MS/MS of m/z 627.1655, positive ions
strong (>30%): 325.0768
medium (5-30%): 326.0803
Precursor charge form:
[2M+Na]+
Neutral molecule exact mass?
302.0878
Give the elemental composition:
C13H13F3N2O3
Instrument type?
Bruker timsTOF Pro 2
CE:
40 eV
Collision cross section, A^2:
235.7
